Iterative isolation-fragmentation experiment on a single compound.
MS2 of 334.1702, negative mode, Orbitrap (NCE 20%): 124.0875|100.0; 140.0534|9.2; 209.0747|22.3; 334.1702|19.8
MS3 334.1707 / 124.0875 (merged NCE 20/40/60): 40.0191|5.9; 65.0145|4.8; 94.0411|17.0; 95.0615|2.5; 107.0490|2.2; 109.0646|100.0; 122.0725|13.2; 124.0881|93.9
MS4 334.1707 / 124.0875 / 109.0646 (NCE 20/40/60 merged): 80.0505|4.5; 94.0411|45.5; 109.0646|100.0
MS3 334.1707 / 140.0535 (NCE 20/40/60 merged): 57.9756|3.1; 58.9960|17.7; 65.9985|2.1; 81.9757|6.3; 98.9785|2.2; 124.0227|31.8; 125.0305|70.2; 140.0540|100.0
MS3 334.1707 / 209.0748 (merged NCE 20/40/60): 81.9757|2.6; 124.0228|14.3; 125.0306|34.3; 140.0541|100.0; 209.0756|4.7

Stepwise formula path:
C16H24N5OS-, minus C10H14N2OS gives C6H10N3-, minus CH3 gives C5H7N3-
C16H24N5OS-, minus C9H14N4O gives C7H10NS-
C16H24N5OS-, minus C6H11N3 gives C10H13N2OS-
1. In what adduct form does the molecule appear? [M-H]-
2. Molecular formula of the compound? C16H25N5OS
3. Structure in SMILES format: CCc1cc(NC(=O)NC(C)c2nc(C(C)(C)C)cs2)n(C)n1
